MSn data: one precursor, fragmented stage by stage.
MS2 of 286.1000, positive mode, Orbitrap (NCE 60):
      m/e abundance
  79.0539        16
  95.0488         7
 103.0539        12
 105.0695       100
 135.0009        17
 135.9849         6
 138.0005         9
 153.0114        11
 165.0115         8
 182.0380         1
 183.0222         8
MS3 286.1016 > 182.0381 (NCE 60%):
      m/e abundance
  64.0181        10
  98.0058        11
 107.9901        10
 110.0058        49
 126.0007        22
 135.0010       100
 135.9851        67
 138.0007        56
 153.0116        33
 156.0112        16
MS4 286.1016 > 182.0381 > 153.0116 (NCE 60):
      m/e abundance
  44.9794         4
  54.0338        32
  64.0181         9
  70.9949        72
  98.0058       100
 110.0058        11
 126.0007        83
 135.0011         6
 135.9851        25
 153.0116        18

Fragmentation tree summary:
C15H16N3OS+ -(C8H8)-> C7H8N3OS+ -(CH3N)-> C6H5N2OS+
Question: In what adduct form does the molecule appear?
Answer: [M+H]+
Question: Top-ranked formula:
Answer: C15H15N3OS
Question: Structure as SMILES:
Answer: CC(NCc1nc(=O)c2sccc2[nH]1)c1ccccc1
